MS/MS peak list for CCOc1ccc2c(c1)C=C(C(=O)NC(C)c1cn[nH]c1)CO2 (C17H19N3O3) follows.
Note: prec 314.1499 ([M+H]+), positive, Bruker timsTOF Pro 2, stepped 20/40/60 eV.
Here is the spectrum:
Peak m/z = 68.050; 91.054; 95.061; 131.049; 147.045; 175.076; 203.071; 220.098; 314.150
rel. int. = 5; 4; 100; 3; 22; 10; 22; 2; 4
ann = C4H6N+; C7H7+; C5H7N2+; C9H7O+; C9H7O2+; C11H11O2+; C12H11O3+; C12H14NO3+; C17H20N3O3+
Ion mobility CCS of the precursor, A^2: 193.0
